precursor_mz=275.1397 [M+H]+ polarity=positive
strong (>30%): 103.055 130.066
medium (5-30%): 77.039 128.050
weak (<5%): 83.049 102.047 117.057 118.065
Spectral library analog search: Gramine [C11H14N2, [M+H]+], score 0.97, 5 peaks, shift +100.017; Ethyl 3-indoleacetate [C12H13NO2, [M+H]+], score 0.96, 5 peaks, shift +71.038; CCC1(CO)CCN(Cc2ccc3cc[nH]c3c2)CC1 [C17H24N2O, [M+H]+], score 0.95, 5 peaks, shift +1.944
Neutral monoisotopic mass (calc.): 274.1317
MolecularFormula: C15H18N2O3
Which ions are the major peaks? 130.066 C9H8N+, 128.050 C9H6N+, 77.039 C6H5+
Identify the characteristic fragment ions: 77.039 = phenyl
Elucidated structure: CC(C)(CC(=O)O)NC(=O)Cn1ccc2ccccc21
Which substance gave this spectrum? 3-[2-(1H-indol-1-yl)acetamido]-3-methylbutanoic acid
Instrument: Bruker timsTOF Pro 2
Collision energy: 60 eV
CCS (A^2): 163.8
